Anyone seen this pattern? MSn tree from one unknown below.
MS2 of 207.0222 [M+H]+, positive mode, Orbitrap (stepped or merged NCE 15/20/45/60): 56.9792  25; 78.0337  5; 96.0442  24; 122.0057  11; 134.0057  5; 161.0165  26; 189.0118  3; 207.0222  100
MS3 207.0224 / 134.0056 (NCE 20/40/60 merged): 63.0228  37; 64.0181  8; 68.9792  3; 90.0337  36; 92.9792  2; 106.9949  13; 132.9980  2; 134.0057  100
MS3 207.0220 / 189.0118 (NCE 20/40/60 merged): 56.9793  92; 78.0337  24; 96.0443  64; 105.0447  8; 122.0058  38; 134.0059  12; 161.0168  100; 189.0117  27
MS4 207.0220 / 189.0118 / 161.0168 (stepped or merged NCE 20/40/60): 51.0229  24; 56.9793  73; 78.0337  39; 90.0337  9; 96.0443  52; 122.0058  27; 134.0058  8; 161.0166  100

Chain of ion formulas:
C9H7N2O2S+, minus H2O gives C9H5N2OS+, minus CO gives C8H5N2S+
{"formula": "C9H6N2O2S", "smiles": "O=C(O)c1csc(-c2ccccn2)n1"}
